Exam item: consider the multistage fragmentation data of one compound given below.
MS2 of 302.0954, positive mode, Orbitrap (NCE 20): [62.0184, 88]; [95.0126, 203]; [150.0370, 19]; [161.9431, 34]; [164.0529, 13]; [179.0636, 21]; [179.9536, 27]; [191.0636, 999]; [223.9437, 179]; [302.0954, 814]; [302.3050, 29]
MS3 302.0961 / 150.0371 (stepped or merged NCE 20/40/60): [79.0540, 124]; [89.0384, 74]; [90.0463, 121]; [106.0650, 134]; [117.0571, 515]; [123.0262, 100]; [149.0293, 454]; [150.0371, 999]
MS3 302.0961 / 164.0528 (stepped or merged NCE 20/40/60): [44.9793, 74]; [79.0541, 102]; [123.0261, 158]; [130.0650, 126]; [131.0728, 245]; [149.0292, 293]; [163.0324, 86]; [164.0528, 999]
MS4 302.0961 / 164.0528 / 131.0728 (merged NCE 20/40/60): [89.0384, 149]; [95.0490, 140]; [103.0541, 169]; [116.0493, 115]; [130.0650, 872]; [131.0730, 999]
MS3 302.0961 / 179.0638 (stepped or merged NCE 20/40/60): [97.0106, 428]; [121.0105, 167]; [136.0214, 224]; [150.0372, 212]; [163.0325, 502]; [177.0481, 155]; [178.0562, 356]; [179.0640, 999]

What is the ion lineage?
C15H16N3O2S+, minus C6H5NO2 gives C9H11N2S+
{"adduct": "[M+H]+", "formula": "C15H15N3O2S", "smiles": "Cn1cc(-c2ccc(CCNC(=O)c3ccoc3)s2)cn1"}
